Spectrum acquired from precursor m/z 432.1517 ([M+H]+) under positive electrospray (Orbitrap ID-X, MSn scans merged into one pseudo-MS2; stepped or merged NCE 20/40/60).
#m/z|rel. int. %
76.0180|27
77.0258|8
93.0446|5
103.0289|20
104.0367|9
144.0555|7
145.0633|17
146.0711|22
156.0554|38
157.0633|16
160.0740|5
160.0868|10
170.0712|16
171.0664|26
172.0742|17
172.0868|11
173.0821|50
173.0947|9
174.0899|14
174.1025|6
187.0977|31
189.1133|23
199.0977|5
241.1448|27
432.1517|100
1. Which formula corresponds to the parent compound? C20H25N5O2S2
2. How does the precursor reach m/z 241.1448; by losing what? C6H9NO2S2
3. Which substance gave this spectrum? (Chimeric precursor selection)
4. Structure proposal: O=S(=O)(c1cccs1)N1CCCC2(C1)Nc1cccnc1N=C2NC1CCCC1
